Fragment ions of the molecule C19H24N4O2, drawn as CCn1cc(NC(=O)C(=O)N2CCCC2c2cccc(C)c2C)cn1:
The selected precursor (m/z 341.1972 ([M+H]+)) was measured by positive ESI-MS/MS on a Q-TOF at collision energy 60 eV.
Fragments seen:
strong (>30%): 110.035 [C4H4N3O+] 138.067 [C6H8N3O+]
medium (5-30%): 82.040 [C3H4N3+] 129.070 [C10H9+] 144.094 [C11H12+]
weak (<5%): 95.061 [C5H7N2+] 105.070 [C8H9+] 119.086 [C9H11+]
CCS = 190.3
